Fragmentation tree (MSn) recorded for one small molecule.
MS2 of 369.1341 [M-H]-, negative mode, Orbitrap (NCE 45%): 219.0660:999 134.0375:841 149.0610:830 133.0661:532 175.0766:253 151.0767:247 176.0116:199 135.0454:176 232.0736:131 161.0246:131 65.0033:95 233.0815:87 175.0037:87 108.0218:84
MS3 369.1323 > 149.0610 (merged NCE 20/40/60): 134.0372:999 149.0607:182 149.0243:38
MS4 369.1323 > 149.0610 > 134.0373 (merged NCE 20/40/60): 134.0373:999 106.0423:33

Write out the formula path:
C21H21O6- -(C12H12O4)-> C9H9O2- -(CH3)-> C8H6O2-
formula	C21H22O6
np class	Shikimates and Phenylpropanoids / Flavonoids
smiles	COc1cc(C2CC(=O)c3c(cc(O)c(CC=C(C)C)c3O)O2)ccc1O
name	5,7-dihydroxy-2-(4-hydroxy-3-methoxyphenyl)-6-(3-methylbut-2-enyl)-2,3-dihydrochromen-4-one
reported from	Paulownia tomentosa
